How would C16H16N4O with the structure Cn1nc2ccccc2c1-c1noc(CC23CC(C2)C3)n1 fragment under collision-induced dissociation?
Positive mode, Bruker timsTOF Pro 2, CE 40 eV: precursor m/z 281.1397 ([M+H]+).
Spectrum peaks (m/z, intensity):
m/z 77.039|5;79.055|9;81.071|4;89.039|7;92.050|6;117.046|6;117.059|12;129.046|4;131.061|11;132.069|14;143.061|10;156.056|7;157.063|4;158.072|49;171.067|4;173.083|14;174.067|100;239.094|9;281.140|13.
CCS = 169.0
